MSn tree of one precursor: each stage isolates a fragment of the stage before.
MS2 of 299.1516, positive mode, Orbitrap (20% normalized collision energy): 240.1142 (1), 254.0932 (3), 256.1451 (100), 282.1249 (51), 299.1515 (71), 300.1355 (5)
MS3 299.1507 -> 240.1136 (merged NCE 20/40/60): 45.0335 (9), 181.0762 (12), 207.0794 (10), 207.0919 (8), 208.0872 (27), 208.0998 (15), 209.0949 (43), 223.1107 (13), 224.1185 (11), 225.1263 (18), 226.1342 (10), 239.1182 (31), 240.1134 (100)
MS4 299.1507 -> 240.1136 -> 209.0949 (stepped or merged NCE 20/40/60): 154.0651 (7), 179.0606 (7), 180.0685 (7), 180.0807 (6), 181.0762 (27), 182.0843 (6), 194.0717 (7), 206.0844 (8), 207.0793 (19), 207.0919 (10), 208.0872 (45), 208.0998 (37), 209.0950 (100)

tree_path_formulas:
C16H19N4O2+ -(C2H5NO)-> C14H14N3O+ -(CH3O)-> C13H11N3+
State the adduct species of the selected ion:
[M+H]+
Formula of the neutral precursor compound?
C16H18N4O2
Canonical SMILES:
COCc1cncc(-c2cnc3c(c2)CCCN3C(N)=O)c1
